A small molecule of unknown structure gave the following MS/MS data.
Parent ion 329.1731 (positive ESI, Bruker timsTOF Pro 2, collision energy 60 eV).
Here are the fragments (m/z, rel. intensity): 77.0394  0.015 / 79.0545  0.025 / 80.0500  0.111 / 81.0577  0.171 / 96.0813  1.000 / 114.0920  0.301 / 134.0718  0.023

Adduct [M+H]+ -> M = 329.1731 - 1.0073 = 328.1658 Da
Of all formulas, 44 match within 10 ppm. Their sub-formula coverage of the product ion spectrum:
C16H20N6O2 +3.2 ppm, 100%
C11H21ClN10 +5.8 ppm, 100%
C15H24N2O6 +7.3 ppm, 100%
C21H20N4 -9.1 ppm, 100%
Both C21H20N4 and C16H20N6O2 rationalize the MS/MS pattern to the same extent, and the correct formula is C16H20N6O2 (+3.2 ppm, RDBE 10).
Interpreting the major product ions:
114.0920 C6H12NO+, loss of C10H9N5O
96.0813 C6H10N+, loss of C10H11N5O2
81.0577 C5H7N+, loss of C11H14N5O2
80.0500 C5H6N+, loss of C11H15N5O2
Taken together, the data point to 5-(3-{5,7-dimethylpyrazolo[1,5-a]pyrimidin-3-yl}-1,2,4-oxadiazol-5-yl)-1,5-dimethylpyrrolidin-3-ol (C16H20N6O2; Cc1cc(C)n2ncc(-c3noc(C4(C)CC(O)CN4C)n3)c2n1).
A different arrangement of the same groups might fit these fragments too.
